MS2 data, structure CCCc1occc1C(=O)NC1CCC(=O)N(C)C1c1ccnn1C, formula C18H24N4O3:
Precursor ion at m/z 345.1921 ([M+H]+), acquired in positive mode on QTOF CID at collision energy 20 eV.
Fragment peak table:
low abundance, ≤ 5 %: 179.0823 [C9H11N2O2+], 210.1244, 263.1394 [C14H19N2O3+], 328.1661 [C18H22N3O3+]
less abundant, 5–30 %: 192.1137 [C10H14N3O+], 296.1400 [C17H18N3O2+], 314.1510 [C17H20N3O3+], 327.1832 [C18H23N4O2+], 345.1928 [C18H25N4O3+]
abundant, > 30 %: 137.0601 [C8H9O2+], 191.1296 [C10H15N4+]
CCS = 184.7
